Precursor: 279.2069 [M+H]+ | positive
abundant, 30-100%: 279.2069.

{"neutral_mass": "278.1994", "candidate_formulas": "C16H26N2O2 (+0.7 ppm), C9H26N8S (-1.8 ppm), C13H27FN2O3 (-3.4 ppm); 4 CHNOPSFCl formulas within 5 ppm", "formula": "C16H26N2O2", "smiles": "Cc1cccc(OCC(O)CN2CCN(C)CC2)c1C", "instrument": "Orbitrap ID-X", "collision_energy": "15% (normalized)"}
